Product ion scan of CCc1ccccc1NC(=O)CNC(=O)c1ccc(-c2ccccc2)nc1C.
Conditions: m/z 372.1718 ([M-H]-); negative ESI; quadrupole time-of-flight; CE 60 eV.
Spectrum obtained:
abundant (over 30%):
120.083 [C8H10N-], 168.082 [C12H10N-]
less abundant (5 to 30%):
204.069 [C14H8N2-], 205.077 [C14H9N2-], 207.093 [C14H11N2-]
